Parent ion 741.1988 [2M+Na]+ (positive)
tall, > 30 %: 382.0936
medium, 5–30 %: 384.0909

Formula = C18H18ClN3O3
Instrument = Bruker timsTOF Pro 2
Collision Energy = 40 eV
Ccs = 247.7
